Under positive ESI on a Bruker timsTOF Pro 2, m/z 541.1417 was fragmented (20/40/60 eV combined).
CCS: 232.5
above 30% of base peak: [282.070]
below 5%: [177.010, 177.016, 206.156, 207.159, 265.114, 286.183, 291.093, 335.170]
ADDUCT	[2M+Na]+
FORMULA	C10H11F2N3O3
SMILES	C(=O)(Nc1cc(C(=O)O)[nH]n1)C1(C(F)F)CCC1
